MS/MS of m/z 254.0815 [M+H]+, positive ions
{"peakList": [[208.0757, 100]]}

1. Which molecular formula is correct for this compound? C15H11NO3
2. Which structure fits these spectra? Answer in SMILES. O=C(O)Cc1cccc2oc(-c3ccccc3)nc12
3. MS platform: Orbitrap ID-X
4. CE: 30% (normalized)
